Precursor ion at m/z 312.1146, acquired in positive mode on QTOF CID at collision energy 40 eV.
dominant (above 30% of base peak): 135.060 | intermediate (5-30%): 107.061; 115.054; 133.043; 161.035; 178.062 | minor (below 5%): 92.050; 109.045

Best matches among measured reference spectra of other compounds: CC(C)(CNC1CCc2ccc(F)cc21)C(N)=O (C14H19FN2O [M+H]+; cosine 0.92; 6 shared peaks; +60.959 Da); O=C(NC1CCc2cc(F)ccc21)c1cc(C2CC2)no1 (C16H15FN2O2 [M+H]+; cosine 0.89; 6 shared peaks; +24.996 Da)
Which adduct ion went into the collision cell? [M+H]+
What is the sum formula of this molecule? C17H14FN3O2
Assigned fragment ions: 178.062 C8H8N3O2+; 161.035 C8H5N2O2+; 135.060 C9H8F+; 133.043 C9H6F+; 115.054 C9H7+
Neutral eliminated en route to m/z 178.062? C9H7F
Key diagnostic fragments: 109.045 = fluorobenzyl
Propose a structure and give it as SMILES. O=C(NC1CCc2ccc(F)cc21)c1ccc2[nH]c(=O)[nH]c2c1
